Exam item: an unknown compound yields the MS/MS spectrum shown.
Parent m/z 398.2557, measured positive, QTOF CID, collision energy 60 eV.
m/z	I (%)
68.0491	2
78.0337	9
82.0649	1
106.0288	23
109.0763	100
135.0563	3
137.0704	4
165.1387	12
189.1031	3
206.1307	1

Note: [M+H]+ assumed; M = 398.2557 - 1.0073 = 397.2484 Da.
formula_candidates=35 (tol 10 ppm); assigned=C22H31N5O2; error=+1.6 ppm; rdbe=10
Assign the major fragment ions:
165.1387 C10H17N2+, loss of C12H15N3O2
137.0704 C7H9N2O+, loss of C15H23N3O
109.0763 C6H9N2+, loss of C16H23N3O2
106.0288 C6H4NO+, loss of C16H28N4O
78.0337 C5H4N+, loss of C17H28N4O2
Substructure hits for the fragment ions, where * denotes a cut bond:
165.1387 *Cc1c(C)nn(CC(C)C)c1C
137.0704 *C(=O)Cc1c(C)nn(*)c1C
106.0288 *C(=O)c1ccncc1
78.0337 *c1ccncc1
Record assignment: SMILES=Cc1nn(CC(C)C)c(C)c1CC(=O)NC1CCN(C(=O)c2ccncc2)CC1; formula=C22H31N5O2
